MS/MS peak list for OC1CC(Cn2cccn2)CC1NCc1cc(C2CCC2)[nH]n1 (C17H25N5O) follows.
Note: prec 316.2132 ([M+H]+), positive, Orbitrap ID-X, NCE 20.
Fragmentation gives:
strong (>30%): 316.213 [C17H26N5O+] 298.203 [C17H24N5+] 182.129 [C9H16N3O+]
medium (5-30%): 248.176 [C14H22N3O+] 135.091 [C8H11N2+]
